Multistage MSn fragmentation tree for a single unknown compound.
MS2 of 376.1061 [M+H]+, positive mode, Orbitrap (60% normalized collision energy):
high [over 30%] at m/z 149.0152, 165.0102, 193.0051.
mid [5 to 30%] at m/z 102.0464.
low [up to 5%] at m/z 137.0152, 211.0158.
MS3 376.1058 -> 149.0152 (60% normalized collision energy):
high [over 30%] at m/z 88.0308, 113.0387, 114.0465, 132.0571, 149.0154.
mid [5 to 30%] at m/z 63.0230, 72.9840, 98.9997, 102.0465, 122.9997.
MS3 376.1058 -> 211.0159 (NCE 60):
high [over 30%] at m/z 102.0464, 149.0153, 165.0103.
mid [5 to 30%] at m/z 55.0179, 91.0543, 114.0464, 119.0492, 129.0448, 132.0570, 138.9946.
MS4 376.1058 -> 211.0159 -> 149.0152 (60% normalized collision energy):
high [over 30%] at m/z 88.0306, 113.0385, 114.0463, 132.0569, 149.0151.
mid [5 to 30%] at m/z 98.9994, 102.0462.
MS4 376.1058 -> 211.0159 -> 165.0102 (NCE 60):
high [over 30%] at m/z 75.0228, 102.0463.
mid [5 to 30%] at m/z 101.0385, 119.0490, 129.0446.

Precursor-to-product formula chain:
C18H19ClN3O4+ -(C9H13N3O4)-> C9H6Cl+
What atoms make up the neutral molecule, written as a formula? C18H18ClN3O4. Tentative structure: C1C(OC)CN(C(=O)C2=Cc3cc(Cl)ccc3OC2)C1c1nnc(C)o1.
